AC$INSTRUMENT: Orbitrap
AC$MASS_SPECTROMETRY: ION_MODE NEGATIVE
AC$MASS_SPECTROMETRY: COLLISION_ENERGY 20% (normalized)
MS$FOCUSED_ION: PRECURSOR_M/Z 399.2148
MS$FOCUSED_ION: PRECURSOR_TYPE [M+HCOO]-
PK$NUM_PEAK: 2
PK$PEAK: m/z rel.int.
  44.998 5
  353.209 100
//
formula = C19H26N6O
fragments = 353.209 C19H25N6O-
smiles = O=C(Nc1cccc(Cn2cncn2)c1)N1CCCC(N2CCCC2)C1
